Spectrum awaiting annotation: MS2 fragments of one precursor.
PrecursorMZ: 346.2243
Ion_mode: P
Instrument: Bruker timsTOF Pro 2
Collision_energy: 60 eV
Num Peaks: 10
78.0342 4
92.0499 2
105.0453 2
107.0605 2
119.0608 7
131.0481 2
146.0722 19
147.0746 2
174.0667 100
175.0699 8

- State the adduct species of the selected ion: [M+H]+
- Monoisotopic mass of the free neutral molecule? 345.2165
- Which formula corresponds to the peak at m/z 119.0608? C7H7N2+
- Proposed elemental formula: C18H27N5O2
- How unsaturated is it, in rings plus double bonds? 8
- In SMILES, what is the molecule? Cc1cc(C)n2ncc(C(=O)NCC3CN(CC(C)C)CCO3)c2n1
